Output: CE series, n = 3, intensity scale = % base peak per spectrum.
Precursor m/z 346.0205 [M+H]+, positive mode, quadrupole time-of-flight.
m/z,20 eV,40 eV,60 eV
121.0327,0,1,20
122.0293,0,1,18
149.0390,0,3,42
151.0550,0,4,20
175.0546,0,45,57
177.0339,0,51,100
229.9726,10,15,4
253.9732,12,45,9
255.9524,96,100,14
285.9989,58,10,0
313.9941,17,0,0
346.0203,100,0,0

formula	C12H13BrFN3O3
smiles	COCC(OC)C(=O)Nc1nc2cc(Br)c(F)cc2[nH]1
